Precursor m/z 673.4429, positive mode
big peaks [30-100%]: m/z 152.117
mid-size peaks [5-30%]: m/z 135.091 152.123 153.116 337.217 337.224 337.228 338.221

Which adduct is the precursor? [2M+H]+. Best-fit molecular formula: C17H28N4O3. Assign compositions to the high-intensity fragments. 337.224 C17H29N4O3+; 152.117 C8H14N3+; 135.091 C8H11N2+. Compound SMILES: COCC1(CNC(=O)N2CCCCC2c2cc[nH]n2)CCOCC1. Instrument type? Bruker timsTOF Pro 2. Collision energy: 40 eV.
